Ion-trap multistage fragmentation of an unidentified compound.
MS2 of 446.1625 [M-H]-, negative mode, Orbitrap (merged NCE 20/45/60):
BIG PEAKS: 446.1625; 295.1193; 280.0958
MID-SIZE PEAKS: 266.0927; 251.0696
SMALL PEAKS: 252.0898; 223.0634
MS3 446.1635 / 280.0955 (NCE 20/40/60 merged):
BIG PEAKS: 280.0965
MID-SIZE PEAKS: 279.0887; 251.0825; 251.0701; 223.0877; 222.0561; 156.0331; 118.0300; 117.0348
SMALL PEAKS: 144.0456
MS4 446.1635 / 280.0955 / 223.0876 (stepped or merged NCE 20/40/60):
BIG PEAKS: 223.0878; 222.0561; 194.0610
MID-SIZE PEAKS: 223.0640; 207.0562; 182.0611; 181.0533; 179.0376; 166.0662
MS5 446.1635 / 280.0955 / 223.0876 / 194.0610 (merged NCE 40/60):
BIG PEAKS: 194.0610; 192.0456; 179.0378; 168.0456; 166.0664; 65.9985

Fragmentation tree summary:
C24H21FN5O3-, minus C9H9FNO gives C15H12N4O2-
Formula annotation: C24H22FN5O3
Which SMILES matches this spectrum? COc1ccc(-c2cc3nc4c(c(=O)n3[nH]2)CN(C(=O)NCc2cccc(F)c2)CC4)cc1
